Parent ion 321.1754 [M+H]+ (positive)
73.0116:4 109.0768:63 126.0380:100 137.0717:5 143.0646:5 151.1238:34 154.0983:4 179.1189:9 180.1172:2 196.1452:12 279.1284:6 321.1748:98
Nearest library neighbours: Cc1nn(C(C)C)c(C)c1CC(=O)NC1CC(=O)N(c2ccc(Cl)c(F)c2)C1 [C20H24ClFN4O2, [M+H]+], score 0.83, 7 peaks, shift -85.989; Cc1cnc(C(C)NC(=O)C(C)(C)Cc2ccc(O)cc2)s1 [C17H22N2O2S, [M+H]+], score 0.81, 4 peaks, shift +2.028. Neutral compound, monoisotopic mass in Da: 320.1671. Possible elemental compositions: C14H29N2O2PS (-1.9 ppm), C16H24N4OS (+3.3 ppm), C8H20F4N8O (-4.7 ppm); 27 CHNOPSFCl formulas within 10 ppm. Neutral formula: C16H24N4OS. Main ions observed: 151.1238 C9H15N2+, 126.0380 C6H8NS+, 109.0768 C6H9N2+. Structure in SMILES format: Cc1csc(C(C)NC(=O)Cc2c(C)nn(C(C)C)c2C)n1. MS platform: Bruker timsTOF Pro 2. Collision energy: stepped 20/40/60 eV. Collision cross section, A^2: 185.7.
